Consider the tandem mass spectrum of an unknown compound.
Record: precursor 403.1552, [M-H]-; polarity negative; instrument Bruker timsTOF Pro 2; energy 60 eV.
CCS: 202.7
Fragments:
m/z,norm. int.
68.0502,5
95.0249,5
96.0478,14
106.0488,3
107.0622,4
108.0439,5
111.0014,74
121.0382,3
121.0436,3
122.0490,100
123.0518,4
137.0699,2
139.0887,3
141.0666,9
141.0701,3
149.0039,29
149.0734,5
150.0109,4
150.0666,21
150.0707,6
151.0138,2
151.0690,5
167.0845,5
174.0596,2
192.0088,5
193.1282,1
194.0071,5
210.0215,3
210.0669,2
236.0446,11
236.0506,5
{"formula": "C20H25ClN4O3", "smiles": "Cc1noc(C2CCCN(C(=O)C(NC(=O)c3ccc(Cl)cc3)C(C)C)C2)n1"}
